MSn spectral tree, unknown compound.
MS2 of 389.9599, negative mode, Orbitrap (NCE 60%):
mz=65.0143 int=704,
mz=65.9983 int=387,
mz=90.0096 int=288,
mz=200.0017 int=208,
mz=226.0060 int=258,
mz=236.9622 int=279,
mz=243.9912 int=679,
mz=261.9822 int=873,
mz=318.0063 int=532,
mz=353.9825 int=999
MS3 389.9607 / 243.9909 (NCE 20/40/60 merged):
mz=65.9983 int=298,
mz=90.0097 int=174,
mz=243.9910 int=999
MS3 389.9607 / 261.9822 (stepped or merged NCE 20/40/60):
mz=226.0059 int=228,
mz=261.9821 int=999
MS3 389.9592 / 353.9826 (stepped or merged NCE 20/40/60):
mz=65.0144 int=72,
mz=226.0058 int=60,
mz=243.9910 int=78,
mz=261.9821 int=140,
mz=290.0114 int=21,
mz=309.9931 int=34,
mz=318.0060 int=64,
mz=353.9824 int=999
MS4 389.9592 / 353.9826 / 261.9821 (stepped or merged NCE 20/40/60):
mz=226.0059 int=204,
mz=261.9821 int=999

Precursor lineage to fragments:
C17H7Cl3N3O2-, minus C6H4Cl2 gives C11H3ClN3O2-
C17H7Cl3N3O2-, minus ClH gives C17H6Cl2N3O2-
Adduct: [M-H]-
Formula: C17H8Cl3N3O2
Name: Ciliobrevin D
Smiles: N#CC(=C(O)c1ccc(Cl)cc1Cl)c1nc2cc(Cl)ccc2c(=O)[nH]1
